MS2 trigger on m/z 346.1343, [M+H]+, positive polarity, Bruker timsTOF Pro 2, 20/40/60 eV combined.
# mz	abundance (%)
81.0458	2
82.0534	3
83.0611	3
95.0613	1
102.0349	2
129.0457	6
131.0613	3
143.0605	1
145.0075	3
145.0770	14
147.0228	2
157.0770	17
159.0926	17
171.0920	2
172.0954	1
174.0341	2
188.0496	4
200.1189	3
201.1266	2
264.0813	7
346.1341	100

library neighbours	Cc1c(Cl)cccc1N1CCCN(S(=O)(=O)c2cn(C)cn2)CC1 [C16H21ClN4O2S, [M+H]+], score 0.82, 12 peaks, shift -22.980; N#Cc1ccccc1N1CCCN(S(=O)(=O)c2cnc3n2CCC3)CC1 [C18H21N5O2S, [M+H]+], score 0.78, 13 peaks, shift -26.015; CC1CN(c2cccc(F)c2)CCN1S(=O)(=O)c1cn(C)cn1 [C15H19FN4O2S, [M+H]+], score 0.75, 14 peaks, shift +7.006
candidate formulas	C14H24N3O3PS (-1.7 ppm), C16H19N5O2S (+3.1 ppm), C15H21ClF5N (-3.6 ppm), C13H23N5O2S2 (-6.6 ppm), C11H24ClN3O7 (-9.4 ppm); 66 CHNOPSFCl formulas within 10 ppm
formula	C16H19N5O2S
fragments	159.0926 C10H11N2+, 157.0770 C10H9N2+, 145.0770 C9H9N2+
rdbe	10
smiles	Cn1cnc(S(=O)(=O)N2CCCN(c3ccc(C#N)cc3)CC2)c1
